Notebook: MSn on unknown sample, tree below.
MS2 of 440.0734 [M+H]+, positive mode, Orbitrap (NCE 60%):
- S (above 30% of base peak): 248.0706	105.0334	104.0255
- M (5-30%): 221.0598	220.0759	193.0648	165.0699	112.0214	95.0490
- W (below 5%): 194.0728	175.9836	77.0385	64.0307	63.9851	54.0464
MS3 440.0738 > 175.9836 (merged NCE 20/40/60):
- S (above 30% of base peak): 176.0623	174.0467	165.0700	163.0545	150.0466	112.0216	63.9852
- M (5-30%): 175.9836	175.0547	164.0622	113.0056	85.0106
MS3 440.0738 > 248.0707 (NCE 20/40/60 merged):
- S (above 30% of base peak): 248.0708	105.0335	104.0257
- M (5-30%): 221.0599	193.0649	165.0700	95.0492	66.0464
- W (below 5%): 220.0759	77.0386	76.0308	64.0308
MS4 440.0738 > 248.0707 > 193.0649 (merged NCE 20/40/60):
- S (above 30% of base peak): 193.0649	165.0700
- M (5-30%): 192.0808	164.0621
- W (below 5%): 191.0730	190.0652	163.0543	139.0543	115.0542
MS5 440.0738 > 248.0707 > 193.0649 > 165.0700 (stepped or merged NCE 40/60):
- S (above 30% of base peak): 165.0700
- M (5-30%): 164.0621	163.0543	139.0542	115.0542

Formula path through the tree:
C21H18N3O4S2+ -(C16H12N2O2)-> C5H6NO2S2+
C21H18N3O4S2+ -(C5H8N2O2S2)-> C16H10NO2+ -(C2HNO)-> C14H9O+ -(CO)-> C13H9+
Q: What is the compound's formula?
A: C21H17N3O4S2
Q: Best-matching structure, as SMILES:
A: NS(=O)(=O)c1ccc(CNC(=O)c2ccccc2-c2ncc(-c3ccccc3)o2)s1
